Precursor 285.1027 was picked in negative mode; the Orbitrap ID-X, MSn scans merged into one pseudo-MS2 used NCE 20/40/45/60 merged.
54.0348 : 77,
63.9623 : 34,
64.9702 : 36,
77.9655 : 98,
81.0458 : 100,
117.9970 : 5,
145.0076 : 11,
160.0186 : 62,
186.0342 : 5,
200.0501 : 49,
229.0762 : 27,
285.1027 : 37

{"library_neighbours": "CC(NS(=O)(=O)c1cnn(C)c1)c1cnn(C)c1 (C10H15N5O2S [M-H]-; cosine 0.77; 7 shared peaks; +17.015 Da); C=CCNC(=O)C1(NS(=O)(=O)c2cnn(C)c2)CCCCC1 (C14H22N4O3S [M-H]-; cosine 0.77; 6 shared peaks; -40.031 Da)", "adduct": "[M-H]-", "formula": "C11H18N4O3S", "smiles": "C1CC(NS(=O)(=O)c2ccnn2C)CN1C(=O)CC"}
